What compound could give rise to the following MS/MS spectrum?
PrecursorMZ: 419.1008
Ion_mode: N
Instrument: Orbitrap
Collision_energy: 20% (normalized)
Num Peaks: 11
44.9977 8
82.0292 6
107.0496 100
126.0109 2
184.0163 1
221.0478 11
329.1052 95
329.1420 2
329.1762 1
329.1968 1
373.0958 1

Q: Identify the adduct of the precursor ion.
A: [M+HCOO]-
Q: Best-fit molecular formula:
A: C19H19ClN2O4
Q: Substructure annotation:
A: amide, carbamate, benzene ring, aryl chloride
Q: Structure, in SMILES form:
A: C1(CNC(=O)COc2ccccc2C)CN(c2cccc(Cl)c2)C(=O)O1
